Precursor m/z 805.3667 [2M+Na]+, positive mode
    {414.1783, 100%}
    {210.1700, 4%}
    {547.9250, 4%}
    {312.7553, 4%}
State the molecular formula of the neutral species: C23H25N3O3. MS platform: Bruker timsTOF Pro 2. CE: 20 eV. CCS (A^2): 278.3.
